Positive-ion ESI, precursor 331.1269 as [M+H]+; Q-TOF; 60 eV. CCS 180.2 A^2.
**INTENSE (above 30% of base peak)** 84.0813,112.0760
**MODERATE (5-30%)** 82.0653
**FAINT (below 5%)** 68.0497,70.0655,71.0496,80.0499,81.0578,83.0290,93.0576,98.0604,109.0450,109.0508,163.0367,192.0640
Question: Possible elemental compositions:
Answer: C15H17F3N2O3 (+1.5 ppm), C15H20ClF5 (+6.8 ppm), C17H24ClFOS (-7.3 ppm), C14H19FN2O6 (-9.4 ppm); 65 CHNOPSFCl formulas within 10 ppm
Question: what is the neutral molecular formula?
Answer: C15H17F3N2O3
Question: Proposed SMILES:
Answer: CN1C(=O)CCCC1C(=O)Nc1cccc(OCC(F)(F)F)c1
Question: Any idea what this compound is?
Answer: 1-methyl-6-oxo-N-[3-(2,2,2-trifluoroethoxy)phenyl]piperidine-2-carboxamide
